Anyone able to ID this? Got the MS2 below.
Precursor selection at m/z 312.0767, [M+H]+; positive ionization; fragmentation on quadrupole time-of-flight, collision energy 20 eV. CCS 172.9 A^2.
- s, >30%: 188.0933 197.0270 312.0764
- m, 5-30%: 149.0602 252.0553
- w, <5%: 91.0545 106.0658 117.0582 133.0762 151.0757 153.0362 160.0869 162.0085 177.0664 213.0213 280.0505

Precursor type [M+H]+; M(neutral) = 312.0767 - 1.0073 = 311.0694 Da.
Neutral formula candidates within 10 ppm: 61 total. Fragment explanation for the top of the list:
C8H14FN5O5S -1.7 ppm, 100%
C11H13N5O4S +1.9 ppm, 100%
C9H10FN9OS -6.0 ppm, 100%
Candidate C11H13N5O4S preferred (+1.9 ppm, RDBE 8); candidates such as C8H14FN5O5S achieve the same coverage only with more heteroatom kinds.
Fragment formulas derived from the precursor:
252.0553 C9H10N5O2S+, loss of C2H4O2
197.0270 C9H9O3S+, loss of C2H5N5O
162.0085 C2H4N5O2S+, loss of C9H10O2
149.0602 C9H9O2+, loss of C2H5N5O2S
Explained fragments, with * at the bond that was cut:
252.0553 *Cc1ccc(S(=O)(=O)Nc2nnn(C)n2)cc1
162.0085 *S(=O)(=O)Nc1nnn(C)n1
149.0602 *c1ccc(CC(=O)OC)cc1
Structure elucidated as COC(=O)Cc1ccc(S(=O)(=O)Nc2nnn(C)n2)cc1; its formula is C11H13N5O4S.
